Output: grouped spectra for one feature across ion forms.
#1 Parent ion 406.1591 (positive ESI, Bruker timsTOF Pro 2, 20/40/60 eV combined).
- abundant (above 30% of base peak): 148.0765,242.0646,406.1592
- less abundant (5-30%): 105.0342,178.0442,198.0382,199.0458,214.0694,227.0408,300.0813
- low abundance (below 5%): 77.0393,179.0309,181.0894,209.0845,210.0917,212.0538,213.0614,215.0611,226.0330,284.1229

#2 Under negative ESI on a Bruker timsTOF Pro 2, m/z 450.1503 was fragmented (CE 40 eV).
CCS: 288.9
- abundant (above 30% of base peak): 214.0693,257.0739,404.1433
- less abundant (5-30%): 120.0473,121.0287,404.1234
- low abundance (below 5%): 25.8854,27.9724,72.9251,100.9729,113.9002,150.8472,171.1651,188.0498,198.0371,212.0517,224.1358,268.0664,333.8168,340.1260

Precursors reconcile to 405.1518 from 406.1591 as [M+H]+, 405.1521 from 450.1503 as [M+HCOO]-.
Based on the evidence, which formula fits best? C23H23N3O2S
Assign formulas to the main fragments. from the [M+HCOO]- precursor, 404.1433 C23H22N3O2S-; 257.0739 C14H13N2OS-; 214.0693 C13H12NS-; 198.0371 C12H8NS-
Any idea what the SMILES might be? Cc1ccc(C)c(Sc2ncccc2C(=O)NCCNC(=O)c2ccccc2)c1
Proposed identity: N-[2-({2-[(2,5-dimethylphenyl)sulfanyl]pyridin-3-yl}formamido)ethyl]benzamide
